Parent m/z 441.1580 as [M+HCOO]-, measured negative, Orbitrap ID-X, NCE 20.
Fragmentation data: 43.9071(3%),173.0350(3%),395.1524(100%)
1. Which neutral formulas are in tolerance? C21H21FN4O3 (+0.1 ppm), C18H26Cl2N6 (+0.5 ppm), C22H25N2O3P (-1.2 ppm), C16H29F5OS2 (+4.5 ppm); 60 CHNOPSFCl formulas within 5 ppm
2. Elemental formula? C21H21FN4O3
3. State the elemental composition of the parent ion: C22H22FN4O5-
4. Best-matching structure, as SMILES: O=C(Nc1cccc(F)c1)C1CCN(C(=O)Cn2c(=O)[nH]c3ccccc32)CC1
